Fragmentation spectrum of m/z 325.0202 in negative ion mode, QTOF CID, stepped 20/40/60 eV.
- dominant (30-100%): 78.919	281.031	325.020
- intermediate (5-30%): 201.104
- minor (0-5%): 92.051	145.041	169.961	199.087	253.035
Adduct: [M-H]-. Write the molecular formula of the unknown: C13H15BrN2O3. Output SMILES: Cc1c(Br)cncc1C(=O)N1CCCCC1C(=O)O. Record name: (2R)-1-(5-bromo-4-methylpyridine-3-carbonyl)piperidine-2-carboxylic acid.
